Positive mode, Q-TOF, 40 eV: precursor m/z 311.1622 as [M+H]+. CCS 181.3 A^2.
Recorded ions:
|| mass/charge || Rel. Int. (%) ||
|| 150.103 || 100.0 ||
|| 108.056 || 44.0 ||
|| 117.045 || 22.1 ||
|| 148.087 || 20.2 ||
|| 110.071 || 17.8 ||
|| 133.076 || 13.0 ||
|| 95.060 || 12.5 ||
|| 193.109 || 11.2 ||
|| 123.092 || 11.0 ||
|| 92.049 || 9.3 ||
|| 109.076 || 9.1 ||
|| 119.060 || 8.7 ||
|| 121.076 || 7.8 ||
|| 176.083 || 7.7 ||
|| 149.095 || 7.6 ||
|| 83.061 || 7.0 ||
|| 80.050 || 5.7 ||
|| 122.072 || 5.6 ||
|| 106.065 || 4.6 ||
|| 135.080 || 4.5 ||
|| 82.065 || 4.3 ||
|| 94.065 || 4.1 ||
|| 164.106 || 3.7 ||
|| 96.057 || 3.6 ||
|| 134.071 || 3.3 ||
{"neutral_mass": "310.1542", "precursor_ion": "C16H19N6O+", "fragments": "150.103 C8H12N3+, 148.087 C8H10N3+, 117.045 C7H5N2+, 110.071 C5H8N3+, 108.056 C5H6N3+", "formula": "C16H18N6O", "rdbe": "11", "groups": "amide; aniline nitrogen; nitrile; pyridine; pyrrolidine; pyrazole", "name": "5-cyano-6-methyl-N-[1-(1-methyl-1H-pyrazol-4-yl)pyrrolidin-3-yl]pyridine-2-carboxamide", "smiles": "Cc1nc(C(=O)NC2CCN(c3cnn(C)c3)C2)ccc1C#N"}
